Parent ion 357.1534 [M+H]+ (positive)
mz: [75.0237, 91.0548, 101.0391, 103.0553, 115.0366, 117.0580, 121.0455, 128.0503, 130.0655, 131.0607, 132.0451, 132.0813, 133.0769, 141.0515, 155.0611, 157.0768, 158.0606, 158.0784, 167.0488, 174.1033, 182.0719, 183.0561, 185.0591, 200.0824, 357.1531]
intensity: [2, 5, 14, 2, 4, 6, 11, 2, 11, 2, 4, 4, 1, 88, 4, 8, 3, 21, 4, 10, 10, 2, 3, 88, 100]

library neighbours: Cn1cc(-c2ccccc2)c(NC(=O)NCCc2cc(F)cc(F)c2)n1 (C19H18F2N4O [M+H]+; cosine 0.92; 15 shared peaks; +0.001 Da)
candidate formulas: C15H26F2O5S (-2.2 ppm), C19H18F2N4O (+3.5 ppm), C13H20N6O6 (+4.7 ppm); 72 CHNOPSFCl formulas within 10 ppm
formula: C19H18F2N4O
fragments: 200.0824 C11H10N3O+; 158.0784 C8H10F2N+; 141.0515 C8H7F2+; 115.0366 C6H5F2+; 101.0391 C8H5+
smiles: Cn1cc(-c2ccccc2)c(NC(=O)NCCc2ccc(F)c(F)c2)n1
name: 1-[2-(3,4-difluorophenyl)ethyl]-3-(1-methyl-4-phenyl-1H-pyrazol-3-yl)urea
instrument: Bruker timsTOF Pro 2
collision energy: 20/40/60 eV combined
